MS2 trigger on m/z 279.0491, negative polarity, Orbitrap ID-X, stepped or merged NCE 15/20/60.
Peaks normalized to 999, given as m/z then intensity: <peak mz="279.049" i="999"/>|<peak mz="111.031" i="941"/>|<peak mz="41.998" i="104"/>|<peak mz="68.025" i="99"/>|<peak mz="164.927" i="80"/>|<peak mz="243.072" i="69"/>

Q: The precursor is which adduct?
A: [M+Cl]-
Q: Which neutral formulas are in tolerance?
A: C10H19Cl2FO (0.0 ppm), C6H14F2N4O2S (-3.5 ppm), C7H15F2N2O3P (+3.5 ppm), C8H12N4O5 (-4.4 ppm); 10 CHNOPSFCl formulas within 5 ppm
Q: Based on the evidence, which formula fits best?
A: C8H12N4O5
Q: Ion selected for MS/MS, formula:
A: C8H12ClN4O5-
Q: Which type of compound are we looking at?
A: Nucleosides, nucleotides, and analogues > Triazole ribonucleosides and ribonucleotides
Q: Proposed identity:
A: ribavirin
Q: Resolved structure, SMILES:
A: NC(=O)c1ncn(C2OC(CO)C(O)C2O)n1
